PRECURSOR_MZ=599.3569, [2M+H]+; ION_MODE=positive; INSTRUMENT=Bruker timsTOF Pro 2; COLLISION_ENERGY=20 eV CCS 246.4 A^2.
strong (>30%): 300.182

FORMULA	C16H21N5O
FRAGMENTS	300.182 C16H22N5O+
